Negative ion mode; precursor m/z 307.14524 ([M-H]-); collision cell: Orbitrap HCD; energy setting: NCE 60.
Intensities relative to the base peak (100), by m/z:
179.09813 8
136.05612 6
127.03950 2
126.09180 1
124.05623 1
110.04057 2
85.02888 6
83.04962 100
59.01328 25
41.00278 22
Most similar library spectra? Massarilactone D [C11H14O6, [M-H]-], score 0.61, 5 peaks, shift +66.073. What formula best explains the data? C16H21FN2O3. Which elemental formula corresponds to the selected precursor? C16H20FN2O3-. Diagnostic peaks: 59.01328 = acetate or sugar cross-ring ion. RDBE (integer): 7. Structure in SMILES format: Fc1ccc(N2CCN(C(=O)CC(C)CC(=O)O)CC2)cc1.
